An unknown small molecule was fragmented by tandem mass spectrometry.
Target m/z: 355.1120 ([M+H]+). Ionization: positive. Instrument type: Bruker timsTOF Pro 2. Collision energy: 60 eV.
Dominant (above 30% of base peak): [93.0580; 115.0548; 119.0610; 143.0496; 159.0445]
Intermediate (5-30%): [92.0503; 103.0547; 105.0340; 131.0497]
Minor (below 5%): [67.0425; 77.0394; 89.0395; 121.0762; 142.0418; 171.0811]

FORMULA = C19H18N2O3S
SMILES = CCOc1ccc(S(=O)(=O)N2CCc3cnccc32)c2ccccc12
